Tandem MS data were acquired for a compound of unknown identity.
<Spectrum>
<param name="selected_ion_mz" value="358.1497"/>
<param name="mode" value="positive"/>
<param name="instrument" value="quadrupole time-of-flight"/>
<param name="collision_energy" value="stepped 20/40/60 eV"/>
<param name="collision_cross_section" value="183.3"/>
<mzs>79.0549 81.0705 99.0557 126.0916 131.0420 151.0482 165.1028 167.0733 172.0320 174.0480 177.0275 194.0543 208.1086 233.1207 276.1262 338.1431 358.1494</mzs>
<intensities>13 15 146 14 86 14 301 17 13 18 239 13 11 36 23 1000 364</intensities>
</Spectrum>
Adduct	[M+H]+
Precursor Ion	C15H19F3N5O2+
Formula	C15H18F3N5O2
Rdbe	8
Groups	amide, pyrazole, trifluoromethyl
Smiles	Cc1nnc(CC2CCC(NC(=O)c3cc(C(F)(F)F)nn3C)C2)o1
